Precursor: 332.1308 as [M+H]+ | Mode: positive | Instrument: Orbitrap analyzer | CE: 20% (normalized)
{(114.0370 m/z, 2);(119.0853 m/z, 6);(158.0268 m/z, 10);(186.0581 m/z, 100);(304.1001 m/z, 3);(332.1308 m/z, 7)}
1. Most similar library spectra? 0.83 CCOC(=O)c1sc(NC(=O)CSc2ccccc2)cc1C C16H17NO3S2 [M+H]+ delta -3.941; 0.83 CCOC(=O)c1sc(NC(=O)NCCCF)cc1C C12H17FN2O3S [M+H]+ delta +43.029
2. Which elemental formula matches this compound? C18H21NO3S
3. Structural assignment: CCOC(=O)c1sc(NC(=O)Cc2ccc(C)c(C)c2)cc1C
